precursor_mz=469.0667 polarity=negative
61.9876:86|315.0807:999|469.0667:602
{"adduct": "[M+Cl]-", "candidate_formulas": "C23H25Cl2O2P (+0.9 ppm), C17H23FN2O6S2 (-2.0 ppm), C14H25Cl2F5N2OS (-2.7 ppm), C14H25Cl2FN4O4S (+3.5 ppm); 147 CHNOPSFCl formulas within 5 ppm", "formula": "C17H23FN2O6S2", "rdbe": "7", "class": "Benzoic acids and derivatives", "smiles": "C(CN1CCOCC1)NC(=O)c1cc(S(=O)(=O)C2CCS(=O)(=O)C2)ccc1F", "instrument": "Orbitrap ID-X", "collision_energy": "NCE 20%"}
